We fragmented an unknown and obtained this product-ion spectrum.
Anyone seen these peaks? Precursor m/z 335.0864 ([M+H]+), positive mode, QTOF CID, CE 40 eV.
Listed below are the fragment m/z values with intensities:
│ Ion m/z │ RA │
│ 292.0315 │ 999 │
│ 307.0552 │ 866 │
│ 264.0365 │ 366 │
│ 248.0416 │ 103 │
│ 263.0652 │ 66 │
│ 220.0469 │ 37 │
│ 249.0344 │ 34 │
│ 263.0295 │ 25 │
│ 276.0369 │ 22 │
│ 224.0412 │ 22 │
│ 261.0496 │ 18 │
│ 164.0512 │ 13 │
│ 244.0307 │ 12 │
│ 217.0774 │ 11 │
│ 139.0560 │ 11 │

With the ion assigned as [M+H]+, the free molecule has mass 335.0864 - 1.0073 = 334.0791.
Taking C16H15FN2O3S from the 98 candidates at 10 ppm (+1.1 ppm error, RDBE 10).
Product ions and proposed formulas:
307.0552 C14H12FN2O3S+, loss of ethylene (C2H4)
292.0315 C13H9FN2O3S+, loss of C3H7
264.0365 C12H9FN2O2S+, loss of C4H7O
263.0652 C13H12FN2OS+, loss of C3H4O2
248.0416 C12H9FN2OS+, loss of C4H7O2
ID: CCOC(=O)c1sc2nc(-c3ccc(OC)c(F)c3)cn2c1C  FORMULA: C16H15FN2O3S
